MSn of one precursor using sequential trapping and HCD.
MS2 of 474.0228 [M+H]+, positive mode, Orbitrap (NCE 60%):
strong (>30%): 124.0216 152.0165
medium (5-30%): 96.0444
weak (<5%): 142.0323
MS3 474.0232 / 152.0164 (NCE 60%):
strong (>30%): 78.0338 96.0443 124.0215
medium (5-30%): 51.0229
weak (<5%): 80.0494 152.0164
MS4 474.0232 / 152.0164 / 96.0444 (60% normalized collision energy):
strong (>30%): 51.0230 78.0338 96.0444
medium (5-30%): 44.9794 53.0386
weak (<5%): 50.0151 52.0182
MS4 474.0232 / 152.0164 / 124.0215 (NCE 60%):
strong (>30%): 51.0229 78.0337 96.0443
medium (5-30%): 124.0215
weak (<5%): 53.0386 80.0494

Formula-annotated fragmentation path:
C19H17BrN5O3S+, minus C12H11BrN4O2 gives C7H6NOS+, minus C2S gives C5H6NO+
C19H17BrN5O3S+, minus C12H11BrN4O2 gives C7H6NOS+, minus CO gives C6H6NS+
Give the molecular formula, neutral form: C19H16BrN5O3S. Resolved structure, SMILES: Cn1ncc(Br)c1C(=O)Oc1cccc(C=NNC(=O)CSc2ccccn2)c1.
